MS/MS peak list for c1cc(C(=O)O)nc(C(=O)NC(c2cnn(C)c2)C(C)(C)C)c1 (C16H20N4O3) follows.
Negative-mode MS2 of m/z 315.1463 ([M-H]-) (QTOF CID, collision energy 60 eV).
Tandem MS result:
78.0353,100.0(C5H4N-) 81.0468,15.3(C4H5N2-) 91.0302,12.5(C5H3N2-) 94.0412,24.7 108.0562,19.8(C5H6N3-) 121.0418,9.7(C6H5N2O-) 199.0627,13.2(C10H7N4O-) 213.0773,15.9(C11H9N4O-)
Collision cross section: 178.9
